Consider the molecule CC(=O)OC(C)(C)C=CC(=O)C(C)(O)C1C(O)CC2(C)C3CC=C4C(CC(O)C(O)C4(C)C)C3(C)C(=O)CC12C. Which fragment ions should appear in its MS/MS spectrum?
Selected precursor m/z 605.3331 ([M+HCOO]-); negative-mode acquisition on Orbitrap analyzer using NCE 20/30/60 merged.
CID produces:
strong (>30%): 44.9976 [CHO2-] 59.0133 [C2H3O2-]
medium (5-30%): 413.2328 [C25H33O5-] 499.3059 [C30H43O6-] 605.3318
weak (<5%): 85.0652 [C5H9O-] 275.1643 [C17H23O3-] 303.1588 [C18H23O4-]
